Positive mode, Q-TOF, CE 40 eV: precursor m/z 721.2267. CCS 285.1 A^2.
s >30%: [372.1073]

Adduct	[2M+Na]+
Formula	C18H15N5O3
Precursor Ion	C36H30N10NaO6+
Rdbe	14
